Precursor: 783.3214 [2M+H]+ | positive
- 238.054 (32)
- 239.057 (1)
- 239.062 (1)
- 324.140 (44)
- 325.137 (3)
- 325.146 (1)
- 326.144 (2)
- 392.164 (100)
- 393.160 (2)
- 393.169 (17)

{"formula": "C19H25N3O4S", "fragments": "392.164 C19H26N3O4S+; 238.054 C11H12NO3S+", "smiles": "O=C(c1cc(S(=O)(=O)NC2CC2)ccc1C)N1CCN(C(=O)C2CC2)CC1", "instrument": "Bruker timsTOF Pro 2", "collision_energy": "40 eV", "ccs": "263.6"}
